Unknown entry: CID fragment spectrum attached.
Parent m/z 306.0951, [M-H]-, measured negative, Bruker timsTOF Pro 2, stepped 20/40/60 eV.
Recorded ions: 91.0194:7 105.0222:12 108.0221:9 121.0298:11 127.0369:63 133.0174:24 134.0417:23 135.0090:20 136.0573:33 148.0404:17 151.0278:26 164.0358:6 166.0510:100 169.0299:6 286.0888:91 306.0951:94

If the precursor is [M-H]-, then M = 306.0951 + 1.0073 = 307.1024 Da.
Accurate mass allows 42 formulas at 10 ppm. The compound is C16H15F2NO3 (+1.2 ppm, 9 rings plus double bonds).
Proposed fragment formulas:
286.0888 C16H13FNO3-, loss of hydrogen fluoride (FH)
166.0510 C8H8NO3-, loss of C8H6F2
151.0278 C7H5NO3-, loss of C9H9F2
136.0573 C8H7FN-, loss of C8H7FO3
135.0090 C7H3O3-, loss of C9H11F2N
133.0174 C7H3NO2-, loss of C9H11F2O
127.0369 C7H5F2-, loss of C9H9NO3
The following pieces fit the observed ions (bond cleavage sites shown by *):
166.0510 *NC(=O)c1ccc(OC)cc1O
151.0278 *NC(=O)c1ccc(O*)cc1O
135.0090 *Oc1ccc(C(*)=O)c(O)c1
133.0174 *NC(=O)c1ccc(*)cc1O
The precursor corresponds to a C16H15F2NO3 species with structure COc1ccc(C(=O)NCCc2c(F)cccc2F)c(O)c1.
